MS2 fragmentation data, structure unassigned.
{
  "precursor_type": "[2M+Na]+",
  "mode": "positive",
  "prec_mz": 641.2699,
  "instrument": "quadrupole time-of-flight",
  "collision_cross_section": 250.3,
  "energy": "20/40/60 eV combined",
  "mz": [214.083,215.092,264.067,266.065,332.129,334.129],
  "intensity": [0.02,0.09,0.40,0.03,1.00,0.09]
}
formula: C16H23NO3S
smiles: CCOc1cccc(CNC(=O)CS(=O)C2CCCC2)c1
